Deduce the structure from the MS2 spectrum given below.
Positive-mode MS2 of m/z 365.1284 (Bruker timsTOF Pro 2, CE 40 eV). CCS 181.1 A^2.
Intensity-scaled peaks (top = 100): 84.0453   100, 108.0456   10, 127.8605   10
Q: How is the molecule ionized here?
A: [M+Na]+
Q: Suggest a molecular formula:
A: C19H22N2O2S
Q: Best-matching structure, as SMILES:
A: Cc1ccc(CN(C(=O)CS(=O)c2ccc(C)cn2)C2CC2)cc1
